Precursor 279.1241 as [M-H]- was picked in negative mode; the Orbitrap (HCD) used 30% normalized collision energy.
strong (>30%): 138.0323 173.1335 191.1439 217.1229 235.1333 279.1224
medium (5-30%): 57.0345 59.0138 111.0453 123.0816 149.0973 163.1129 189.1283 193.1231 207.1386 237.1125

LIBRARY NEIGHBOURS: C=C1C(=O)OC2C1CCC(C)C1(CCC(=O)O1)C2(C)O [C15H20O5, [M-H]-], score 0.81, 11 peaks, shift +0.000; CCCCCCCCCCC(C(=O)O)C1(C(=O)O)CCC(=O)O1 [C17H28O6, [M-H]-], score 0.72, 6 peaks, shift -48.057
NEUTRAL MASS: 280.1311
FORMULA: C15H20O5
PRECURSOR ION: C15H19O5-
